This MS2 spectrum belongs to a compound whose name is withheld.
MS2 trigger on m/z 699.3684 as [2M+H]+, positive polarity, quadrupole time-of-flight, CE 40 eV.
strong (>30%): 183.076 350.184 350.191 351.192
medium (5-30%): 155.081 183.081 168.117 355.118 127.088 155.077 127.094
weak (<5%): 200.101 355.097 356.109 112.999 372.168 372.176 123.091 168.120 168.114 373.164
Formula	C18H24FN3O3
Groups	amide; lactam; benzene ring; piperazine; aryl fluoride
Name	2-(4-ethyl-2,3-dioxopiperazin-1-yl)-N-[2-(2-fluorophenyl)-2-methylpropyl]acetamide
Smiles	CCN1CCN(CC(=O)NCC(C)(C)c2ccccc2F)C(=O)C1=O
